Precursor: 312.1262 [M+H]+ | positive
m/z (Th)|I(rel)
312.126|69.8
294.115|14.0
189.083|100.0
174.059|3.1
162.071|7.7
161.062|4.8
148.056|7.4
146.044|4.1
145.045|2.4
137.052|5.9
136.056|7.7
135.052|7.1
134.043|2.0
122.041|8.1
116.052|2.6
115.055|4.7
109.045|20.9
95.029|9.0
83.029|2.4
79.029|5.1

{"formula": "C16H14FN5O", "fragments": "294.115 C16H13FN5+, 189.083 C11H10FN2+, 109.045 C7H6F+, 95.029 C6H4F+, 79.029 C4H3N2+", "smiles": "O=C(NCCc1ccn(-c2ccc(F)cc2)n1)c1cnccn1", "instrument": "Bruker timsTOF Pro 2", "collision_energy": "20/40/60 eV combined", "ccs": "170.2"}
